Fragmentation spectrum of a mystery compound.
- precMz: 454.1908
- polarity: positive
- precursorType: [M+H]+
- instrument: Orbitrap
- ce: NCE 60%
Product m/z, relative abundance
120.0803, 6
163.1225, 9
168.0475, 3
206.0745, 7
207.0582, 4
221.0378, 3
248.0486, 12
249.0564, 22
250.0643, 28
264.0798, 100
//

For [M+H]+ the neutral molecule weighs 454.1908 - 1.0073 = 453.1835.
Entry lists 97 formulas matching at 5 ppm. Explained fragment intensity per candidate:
C17H26F3N5O6 0.0 ppm, 98%
C23H27N5O3S +0.1 ppm, 100%
C22H29ClFN3O4 +1.0 ppm, 98%
C20H31ClF3N3OS +1.5 ppm, 100%
C18H28ClN9OS +2.0 ppm, 100%
Equal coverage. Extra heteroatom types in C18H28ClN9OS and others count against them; C23H27N5O3S stands (+0.1 ppm, RDBE 13).
Identify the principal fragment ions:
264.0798 C12H14N3O2S+, loss of C11H14N2O
250.0643 C11H12N3O2S+, loss of C12H16N2O
248.0486 C11H10N3O2S+, loss of C12H18N2O
221.0378 C10H9N2O2S+, loss of C13H19N3O
207.0582 C10H11N2OS+, loss of C13H17N3O2
206.0745 C10H12N3S+, loss of C13H16N2O3
163.1225 C10H15N2+, loss of C13H13N3O3S
120.0803 C8H10N+, loss of C15H18N4O3S
Bond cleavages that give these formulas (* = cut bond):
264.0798 *CSc1c(CC)cnc2c1c(=O)n(C)c(=O)n2C
250.0643 *Sc1c(CC)cnc2c1c(=O)n(C)c(=O)n2C
248.0486 *Sc1c(CC)cnc2c1c(=O)n(C)c(=O)n2C
163.1225 *N1CCN(c2ccccc2)CC1
Candidate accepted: CCc1cnc2c(c1SCC(=O)N1CCN(c3ccccc3)CC1)c(=O)n(C)c(=O)n2C, C23H27N5O3S.
